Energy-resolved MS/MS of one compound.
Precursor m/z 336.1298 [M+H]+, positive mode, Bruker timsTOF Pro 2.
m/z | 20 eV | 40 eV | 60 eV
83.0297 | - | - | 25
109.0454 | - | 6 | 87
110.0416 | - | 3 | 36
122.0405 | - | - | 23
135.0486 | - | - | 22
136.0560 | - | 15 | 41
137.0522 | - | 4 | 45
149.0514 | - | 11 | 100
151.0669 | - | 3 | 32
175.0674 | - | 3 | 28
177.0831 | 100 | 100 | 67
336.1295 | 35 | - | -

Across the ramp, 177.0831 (C10H10FN2+) is the base peak at the low end and 149.0514 (C8H6FN2+) at the high end.
1. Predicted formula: C15H18FN5OS
2. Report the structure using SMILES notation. CCn1c(CSc2nncn2CCOC)nc2c(F)cccc21
3. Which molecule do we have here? 1-ethyl-4-fluoro-2-({[4-(2-methoxyethyl)-4H-1,2,4-triazol-3-yl]sulfanyl}methyl)-1H-1,3-benzodiazole
